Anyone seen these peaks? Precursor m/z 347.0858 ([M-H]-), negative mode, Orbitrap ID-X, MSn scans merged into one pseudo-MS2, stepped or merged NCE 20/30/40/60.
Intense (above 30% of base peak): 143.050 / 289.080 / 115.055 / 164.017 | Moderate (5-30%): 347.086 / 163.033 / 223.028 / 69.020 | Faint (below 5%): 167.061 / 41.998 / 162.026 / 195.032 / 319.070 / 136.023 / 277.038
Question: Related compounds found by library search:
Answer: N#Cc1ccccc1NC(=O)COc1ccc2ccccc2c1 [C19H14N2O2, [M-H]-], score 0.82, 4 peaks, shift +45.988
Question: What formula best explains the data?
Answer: C20H16N2O2S
Question: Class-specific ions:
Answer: 41.998 = cyanate
Question: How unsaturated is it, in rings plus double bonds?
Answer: 14
Question: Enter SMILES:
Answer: Cc1cccc2sc(NC(=O)COc3ccc4ccccc4c3)nc12
